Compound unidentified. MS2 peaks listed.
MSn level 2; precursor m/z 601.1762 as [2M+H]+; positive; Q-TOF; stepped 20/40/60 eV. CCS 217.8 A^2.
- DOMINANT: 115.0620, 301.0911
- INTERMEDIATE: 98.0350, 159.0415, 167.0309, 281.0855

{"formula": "C12H11F3N4O2", "groups": "amide, benzene ring, trifluoromethyl", "smiles": "O=C(Cc1ccc(C(F)(F)F)cc1)NCc1n[nH]c(=O)[nH]1"}
